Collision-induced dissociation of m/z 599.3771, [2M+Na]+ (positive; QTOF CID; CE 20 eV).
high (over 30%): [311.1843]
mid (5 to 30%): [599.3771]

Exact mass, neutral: 288.1950
Based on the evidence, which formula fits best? C16H24N4O
Assigned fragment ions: 311.1843 C16H24N4NaO+
